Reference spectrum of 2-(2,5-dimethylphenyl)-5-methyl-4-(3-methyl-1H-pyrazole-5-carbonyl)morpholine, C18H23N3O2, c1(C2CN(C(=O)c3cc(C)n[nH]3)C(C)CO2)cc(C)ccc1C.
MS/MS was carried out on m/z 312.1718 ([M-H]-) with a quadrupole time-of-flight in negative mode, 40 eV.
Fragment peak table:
80.0498(8)  81.0457(100)  119.0614(3)  125.0353(32)  129.0713(20)  134.0724(2)  145.0653(5)  147.0810(36)  160.0877(5)  164.0825(5)  170.0974(5)  182.0933(2)
Ion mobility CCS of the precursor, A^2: 178.5
